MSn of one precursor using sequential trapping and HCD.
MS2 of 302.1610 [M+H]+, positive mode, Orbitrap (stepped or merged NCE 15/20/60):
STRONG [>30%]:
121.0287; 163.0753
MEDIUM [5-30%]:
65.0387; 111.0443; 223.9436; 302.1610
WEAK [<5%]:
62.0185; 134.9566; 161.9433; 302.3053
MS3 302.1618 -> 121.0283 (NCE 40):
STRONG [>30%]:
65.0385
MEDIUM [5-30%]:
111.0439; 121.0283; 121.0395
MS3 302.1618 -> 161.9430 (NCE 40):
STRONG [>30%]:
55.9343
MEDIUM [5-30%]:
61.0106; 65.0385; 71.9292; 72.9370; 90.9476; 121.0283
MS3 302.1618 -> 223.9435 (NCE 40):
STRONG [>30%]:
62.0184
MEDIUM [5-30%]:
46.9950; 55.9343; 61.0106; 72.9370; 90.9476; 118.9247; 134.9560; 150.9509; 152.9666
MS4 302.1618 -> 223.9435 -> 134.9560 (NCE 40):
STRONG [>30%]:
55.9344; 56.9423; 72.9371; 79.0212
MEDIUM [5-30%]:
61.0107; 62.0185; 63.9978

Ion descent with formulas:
C15H20N5O2+ -(C8H15N5)-> C7H5O2+
{"formula": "C15H19N5O2", "smiles": "n1[nH]nnc1C1CCN(C(=O)c2ccc(OC(C)C)cc2)C1"}
